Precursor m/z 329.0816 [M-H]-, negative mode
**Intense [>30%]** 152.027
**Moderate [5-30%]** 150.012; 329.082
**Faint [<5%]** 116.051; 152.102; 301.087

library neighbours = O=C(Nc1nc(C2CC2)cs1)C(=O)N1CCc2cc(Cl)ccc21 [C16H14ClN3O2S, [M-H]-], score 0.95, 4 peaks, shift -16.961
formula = C16H15ClN4O2
precursor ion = C16H14ClN4O2-
fragments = 152.027 C8H7ClN-; 150.012 C8H5ClN-; 116.051 C8H6N-
smiles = CCc1ncc(NC(=O)C(=O)N2CCc3cc(Cl)ccc32)cn1
instrument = Bruker timsTOF Pro 2
collision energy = stepped 20/40/60 eV
ccs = 182.4
